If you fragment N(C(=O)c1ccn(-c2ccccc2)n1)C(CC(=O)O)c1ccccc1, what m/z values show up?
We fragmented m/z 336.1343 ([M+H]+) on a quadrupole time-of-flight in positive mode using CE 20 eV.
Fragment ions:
# Dominant (above 30% of base peak)
171.0561 [C10H7N2O+] 188.0828 [C10H10N3O+]
# Intermediate (5-30%)
107.0496 131.0497 [C9H7O+] 276.1136 [C17H14N3O+]
# Minor (below 5%)
149.0606 [C9H9O2+]
CCS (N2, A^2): 182.0
